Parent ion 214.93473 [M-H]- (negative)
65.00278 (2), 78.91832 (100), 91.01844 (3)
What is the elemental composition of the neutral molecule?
C7H5BrO3
Which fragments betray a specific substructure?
78.91832 = bromide
Compound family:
Benzene and substituted derivatives / Benzoic acids and derivatives
Proposed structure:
O=C(O)c1ccc(Br)c(O)c1
What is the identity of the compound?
4-Bromo-3-hydroxybenzoic acid
Which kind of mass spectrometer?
Orbitrap ID-X
CE:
60% (normalized)
